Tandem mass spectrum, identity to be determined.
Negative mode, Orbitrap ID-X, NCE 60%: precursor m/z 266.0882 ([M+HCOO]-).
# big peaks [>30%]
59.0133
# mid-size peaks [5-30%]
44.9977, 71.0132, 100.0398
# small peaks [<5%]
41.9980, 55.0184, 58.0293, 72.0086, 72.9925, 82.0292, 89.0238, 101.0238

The [M+HCOO]- assignment implies a neutral mass of 266.0882 - 44.9982 = 221.0900 Da.
Within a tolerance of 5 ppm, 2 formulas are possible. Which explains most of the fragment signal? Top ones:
C8H15NO6 +0.3 ppm, 100%
C9H19NOS2 -3.7 ppm, 100%
Parsimony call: C8H15NO6 (+0.3 ppm, RDBE 2) beats C9H19NOS2, which covers the fragments equally but needs more heteroatom kinds.
Fragment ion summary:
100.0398 C4H6NO2-, loss of C5H10O6
71.0132 C3H3O2-, loss of C6H13NO6
59.0133 C2H3O2-, loss of C7H13NO6
58.0293 C2H4NO-, loss of C7H12O7
55.0184 C3H3O-, loss of C6H13NO7
41.9980 CNO-, loss of C8H16O7; cyanate
Observed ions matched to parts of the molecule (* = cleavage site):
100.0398 *C(C=O)NC(C)=O
71.0132 *C(O)C(*)C=O
59.0133 *C(O)CO
58.0293 *NC(C)=O
State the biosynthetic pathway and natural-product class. Carbohydrates / Aminosugars and aminoglycosides
What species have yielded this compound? Phaseolus vulgaris, Homo sapiens
Answer: C8H15NO6, CC(=O)NC(C=O)C(O)C(O)C(O)CO
